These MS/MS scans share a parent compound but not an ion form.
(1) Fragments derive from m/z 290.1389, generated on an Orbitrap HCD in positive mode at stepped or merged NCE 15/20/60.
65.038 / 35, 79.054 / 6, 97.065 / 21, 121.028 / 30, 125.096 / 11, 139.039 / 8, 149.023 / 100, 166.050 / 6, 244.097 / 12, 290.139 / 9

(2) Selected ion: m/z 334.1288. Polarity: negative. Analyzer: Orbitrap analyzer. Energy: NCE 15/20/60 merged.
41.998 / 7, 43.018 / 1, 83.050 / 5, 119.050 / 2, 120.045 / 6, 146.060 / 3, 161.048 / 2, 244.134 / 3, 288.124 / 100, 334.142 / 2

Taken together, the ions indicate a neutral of 289.1316 from 290.1389 as [M+H]+, 289.1306 from 334.1288 as [M+HCOO]-.
Q: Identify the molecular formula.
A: C16H19NO4
Q: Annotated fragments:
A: from the [M+HCOO]- precursor, 288.124 C16H18NO4-; 120.045 C7H6NO-; 83.050 C5H7O-; 41.998 CNO-
Q: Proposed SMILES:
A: c1ccc(C(=O)NC2CC23CC(OCC)C3)cc1C(=O)O
